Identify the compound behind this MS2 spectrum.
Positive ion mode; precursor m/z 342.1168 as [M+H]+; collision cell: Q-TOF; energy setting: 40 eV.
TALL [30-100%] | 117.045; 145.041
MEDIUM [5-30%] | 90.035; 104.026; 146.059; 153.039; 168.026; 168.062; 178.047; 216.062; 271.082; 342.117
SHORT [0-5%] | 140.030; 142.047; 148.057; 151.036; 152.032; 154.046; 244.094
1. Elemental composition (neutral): C17H13F2N5O
2. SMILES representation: c1(F)cc2c(cc1F)N(C(=O)c1ccc(-n3cnnn3)cc1)CCC2
